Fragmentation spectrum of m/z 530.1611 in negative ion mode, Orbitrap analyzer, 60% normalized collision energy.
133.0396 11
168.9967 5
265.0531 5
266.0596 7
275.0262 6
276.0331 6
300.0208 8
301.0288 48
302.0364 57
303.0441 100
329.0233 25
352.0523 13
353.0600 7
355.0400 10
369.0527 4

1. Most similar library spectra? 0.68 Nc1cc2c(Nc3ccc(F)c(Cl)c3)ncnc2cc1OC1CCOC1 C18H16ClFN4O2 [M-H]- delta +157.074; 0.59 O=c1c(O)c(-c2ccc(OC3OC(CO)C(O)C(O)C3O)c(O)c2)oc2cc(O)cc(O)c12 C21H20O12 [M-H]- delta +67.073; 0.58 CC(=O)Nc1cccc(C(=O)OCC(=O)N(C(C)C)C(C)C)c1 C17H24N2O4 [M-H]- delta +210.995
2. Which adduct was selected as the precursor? [M+HCOO]-
3. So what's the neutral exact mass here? 485.1630
4. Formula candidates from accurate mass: C24H25ClFN5O3 (-0.2 ppm), C18H33Cl2N5O4S (-0.3 ppm), C19H30F2NO9P (+0.6 ppm), C21H34ClF2NO3S2 (-1.6 ppm); 154 CHNOPSFCl formulas within 5 ppm
5. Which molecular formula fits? C24H25ClFN5O3
6. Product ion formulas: 265.0531 C14H6FN4O-
7. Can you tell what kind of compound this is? Diazanaphthalenes / Benzodiazines
8. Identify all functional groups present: amide; tertiary amine; aniline nitrogen; benzene ring; pyrimidine; aryl fluoride; aryl chloride
9. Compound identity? Afatinib
10. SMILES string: CN(C)CC=CC(=O)Nc1cc2c(Nc3ccc(F)c(Cl)c3)ncnc2cc1OC1CCOC1
